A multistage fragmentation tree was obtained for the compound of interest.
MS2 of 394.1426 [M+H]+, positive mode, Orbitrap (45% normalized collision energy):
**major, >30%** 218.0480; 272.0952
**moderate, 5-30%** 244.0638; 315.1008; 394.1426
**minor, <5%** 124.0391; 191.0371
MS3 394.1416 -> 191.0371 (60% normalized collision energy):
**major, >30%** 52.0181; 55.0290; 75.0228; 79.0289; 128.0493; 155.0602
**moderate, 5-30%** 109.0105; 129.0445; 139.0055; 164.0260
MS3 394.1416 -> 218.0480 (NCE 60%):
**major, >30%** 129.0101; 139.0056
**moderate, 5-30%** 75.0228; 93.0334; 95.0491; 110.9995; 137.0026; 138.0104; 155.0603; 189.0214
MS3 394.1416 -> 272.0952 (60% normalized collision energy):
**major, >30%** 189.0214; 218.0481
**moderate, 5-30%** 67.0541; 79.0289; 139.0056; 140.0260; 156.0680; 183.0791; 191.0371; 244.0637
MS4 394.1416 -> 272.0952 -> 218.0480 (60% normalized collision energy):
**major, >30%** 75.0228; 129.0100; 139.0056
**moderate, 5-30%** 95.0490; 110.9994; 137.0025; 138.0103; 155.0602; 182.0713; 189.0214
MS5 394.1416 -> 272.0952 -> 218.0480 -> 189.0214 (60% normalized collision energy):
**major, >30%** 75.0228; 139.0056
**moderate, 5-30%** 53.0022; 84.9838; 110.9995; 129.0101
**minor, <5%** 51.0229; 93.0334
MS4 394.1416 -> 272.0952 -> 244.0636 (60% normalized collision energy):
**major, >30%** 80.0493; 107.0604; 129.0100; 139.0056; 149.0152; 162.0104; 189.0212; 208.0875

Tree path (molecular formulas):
C21H21ClN5O+ -(C11H13N3O)-> C10H8ClN2+
C21H21ClN5O+ -(C10H12N2O)-> C11H9ClN3+
C21H21ClN5O+ -(C6H6N2O)-> C15H15ClN3+ -(C4H6)-> C11H9ClN3+ -(CH3N)-> C10H6ClN2+
C21H21ClN5O+ -(C6H6N2O)-> C15H15ClN3+ -(C2H4)-> C13H11ClN3+
formula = C21H20ClN5O
smiles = O=C(NC1CCN(c2ccc(-c3ccccc3Cl)nn2)CC1)c1ccccn1
